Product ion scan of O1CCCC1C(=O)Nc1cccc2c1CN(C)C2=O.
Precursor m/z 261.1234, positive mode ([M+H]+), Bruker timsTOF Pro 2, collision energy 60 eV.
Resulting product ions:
strong (>30%): 104.050 106.066 130.066 132.045 134.060 147.068 161.072
medium (5-30%): 143.074
Ion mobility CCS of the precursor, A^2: 161.0
